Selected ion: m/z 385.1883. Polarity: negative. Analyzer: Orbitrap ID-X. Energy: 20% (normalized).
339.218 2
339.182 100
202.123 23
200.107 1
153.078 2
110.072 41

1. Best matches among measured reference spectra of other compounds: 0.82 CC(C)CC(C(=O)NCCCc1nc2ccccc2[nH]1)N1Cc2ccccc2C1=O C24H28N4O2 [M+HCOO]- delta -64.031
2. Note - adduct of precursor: [M+HCOO]-
3. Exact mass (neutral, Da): 340.1899
4. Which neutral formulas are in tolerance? C19H24N4O2 (+0.5 ppm), C12H24N10S (-1.5 ppm), C14H27F3N4S (-2.2 ppm), C16H28ClF3N2 (+2.3 ppm); 19 CHNOPSFCl formulas within 5 ppm
5. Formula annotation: C19H24N4O2
6. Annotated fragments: 339.182 C19H23N4O2-; 202.123 C13H16NO-; 110.072 C5H8N3-
7. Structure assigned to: 1-{3,4-dihydrospiro[1-benzopyran-2,1'-cyclopentan]-4-yl}-3-(1,3-dimethyl-1H-pyrazol-5-yl)urea
8. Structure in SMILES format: Cc1cc(NC(=O)NC2CC3(CCCC3)Oc3ccccc32)n(C)n1
